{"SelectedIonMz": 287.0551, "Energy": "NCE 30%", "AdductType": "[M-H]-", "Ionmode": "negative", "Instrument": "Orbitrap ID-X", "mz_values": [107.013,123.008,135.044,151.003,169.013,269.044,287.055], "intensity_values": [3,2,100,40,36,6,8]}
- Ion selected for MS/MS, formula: C15H11O6-
- Fragment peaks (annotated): 269.044 C15H9O5-; 151.003 C7H3O4-; 135.044 C8H7O2-
- Formula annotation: C15H12O6
- So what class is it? Phenylpropanoids and polyketides / Flavonoids
- SMILES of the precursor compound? O=C1CC(c2ccc(O)c(O)c2)Oc2c1ccc(O)c2O
- Putative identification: Isookanin
- Organisms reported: Acacia papyrocarpa, Acacia melanoxylon, Acacia confusa
